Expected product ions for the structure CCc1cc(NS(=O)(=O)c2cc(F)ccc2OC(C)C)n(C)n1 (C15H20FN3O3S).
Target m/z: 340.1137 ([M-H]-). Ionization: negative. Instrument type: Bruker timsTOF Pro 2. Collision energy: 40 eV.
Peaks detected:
110.017 11
111.025 18
120.057 10
121.065 20
126.013 100
190.068 42
296.052 57
298.067 24
Ion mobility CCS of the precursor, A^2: 175.2
